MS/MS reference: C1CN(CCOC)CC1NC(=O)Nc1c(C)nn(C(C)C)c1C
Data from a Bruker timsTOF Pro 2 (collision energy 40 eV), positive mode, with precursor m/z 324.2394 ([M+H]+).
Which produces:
big peaks (>30%) at m/z 145.1340 [C7H17N2O+] 139.0873 [C7H11N2O+] 128.1073 [C7H14NO+].
mid-size peaks (5-30%) at m/z 180.1142 [C9H14N3O+] 171.1134 [C8H15N2O2+] 154.1339 [C8H16N3+] 152.1190 [C8H14N3+] 138.0667 [C6H8N3O+] 110.0714 [C5H8N3+] 96.0811 [C6H10N+].
small peaks (<5%) at m/z 113.1078 [C6H13N2+] 112.0872 [C5H10N3+].
